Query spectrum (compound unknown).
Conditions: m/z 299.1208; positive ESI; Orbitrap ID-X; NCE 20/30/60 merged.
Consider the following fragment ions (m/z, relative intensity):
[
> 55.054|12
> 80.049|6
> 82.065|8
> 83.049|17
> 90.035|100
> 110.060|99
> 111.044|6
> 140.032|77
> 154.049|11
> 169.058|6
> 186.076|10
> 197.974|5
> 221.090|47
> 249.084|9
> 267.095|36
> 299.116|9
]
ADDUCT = [M+H]+
NEUTRAL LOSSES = CH4O (methanol) to 267.095
FORMULA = C11H17F3N2O4
SMILES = C(=O)(O)C1(OC)CCN(C(=O)N(C)CC(F)(F)F)CC1
